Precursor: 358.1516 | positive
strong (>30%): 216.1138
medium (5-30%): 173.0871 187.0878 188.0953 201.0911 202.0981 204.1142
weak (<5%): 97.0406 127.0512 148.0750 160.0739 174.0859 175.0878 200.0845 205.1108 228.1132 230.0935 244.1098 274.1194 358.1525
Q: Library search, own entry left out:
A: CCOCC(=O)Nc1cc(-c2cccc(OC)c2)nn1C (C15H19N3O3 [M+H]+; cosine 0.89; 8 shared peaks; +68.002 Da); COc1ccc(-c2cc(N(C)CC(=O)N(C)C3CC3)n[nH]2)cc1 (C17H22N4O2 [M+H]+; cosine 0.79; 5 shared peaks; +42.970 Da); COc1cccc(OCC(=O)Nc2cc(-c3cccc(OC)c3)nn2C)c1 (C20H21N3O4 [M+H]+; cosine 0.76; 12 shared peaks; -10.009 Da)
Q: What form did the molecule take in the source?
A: [M+H]+
Q: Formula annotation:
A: C17H19N5O4
Q: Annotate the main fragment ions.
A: 230.0935 C12H12N3O2+, 216.1138 C12H14N3O+, 204.1142 C11H14N3O+, 202.0981 C11H12N3O+, 187.0878 C11H11N2O+
Q: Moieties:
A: amide; methoxy; benzene ring; pyrazole
Q: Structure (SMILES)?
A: COc1cccc(-c2cc(NC(=O)COCc3nc(C)no3)n(C)n2)c1
Q: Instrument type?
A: Bruker timsTOF Pro 2
Q: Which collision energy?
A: 40 eV
Q: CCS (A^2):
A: 188.2
